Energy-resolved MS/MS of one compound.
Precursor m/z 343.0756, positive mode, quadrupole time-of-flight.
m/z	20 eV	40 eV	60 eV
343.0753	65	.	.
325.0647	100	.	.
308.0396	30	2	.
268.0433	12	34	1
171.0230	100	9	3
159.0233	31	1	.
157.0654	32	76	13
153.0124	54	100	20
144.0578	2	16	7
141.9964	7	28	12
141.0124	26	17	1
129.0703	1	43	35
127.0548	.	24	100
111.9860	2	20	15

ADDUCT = [M+H]+
FRAGMENTS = 325.0647 C17H13N2O3S+, 308.0396 C17H10NO3S+, 157.0654 C11H9O+, 153.0124 C6H5N2OS+, 144.0578 C10H8O+, 141.9964 C5H4NO2S+, 141.0124 C5H5N2OS+, 129.0703 C10H9+
FORMULA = C17H14N2O4S
SMILES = O=C(COc1cccc2ccccc12)NCc1nc(C(=O)O)cs1
NAME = 2-{[2-(naphthalen-1-yloxy)acetamido]methyl}-1,3-thiazole-4-carboxylic acid
